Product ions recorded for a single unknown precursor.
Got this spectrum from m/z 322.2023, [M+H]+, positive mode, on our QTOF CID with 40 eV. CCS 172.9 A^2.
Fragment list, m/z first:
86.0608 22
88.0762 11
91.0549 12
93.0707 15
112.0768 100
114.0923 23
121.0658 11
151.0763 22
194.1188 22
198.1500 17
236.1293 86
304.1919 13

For [M+H]+ the neutral molecule weighs 322.2023 - 1.0073 = 321.1950.
16 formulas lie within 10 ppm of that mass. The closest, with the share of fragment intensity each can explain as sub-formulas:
C11H27N7O2S +1.0 ppm, 81%
C18H27NO4 +3.2 ppm, 100%
C13H28ClN5O2 +5.8 ppm, 77%
C12H28N5O3P +6.4 ppm, 81%
C11H24FN7O3 +8.0 ppm, 81%
Taking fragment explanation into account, C18H27NO4 ranks highest (+3.2 ppm; RDBE 6).
Fragment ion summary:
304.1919 C18H26NO3+, loss of water (H2O)
236.1293 C13H18NO3+, loss of C5H10O
198.1500 C11H20NO2+, loss of C7H8O2
194.1188 C11H16NO2+, loss of C7H12O2
151.0763 C9H11O2+, loss of C9H17NO2
114.0923 C6H12NO+, loss of C12H16O3
112.0768 C6H10NO+, loss of C12H18O3
93.0707 C7H9+, loss of C11H19NO4
86.0608 C4H8NO+, loss of C14H20O3
Observed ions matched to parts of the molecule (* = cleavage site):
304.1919 *C1CCCC1C1COCCN1CCOc1ccccc1OC
236.1293 *C1COCCN1CCOc1ccccc1OC
198.1500 *CCN1CCOCC1C1CCCC1O
194.1188 *CCN(*)CCOc1ccccc1OC
Final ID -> COc1ccccc1OCCN1CCOCC1C1CCCC1O | C18H27NO4
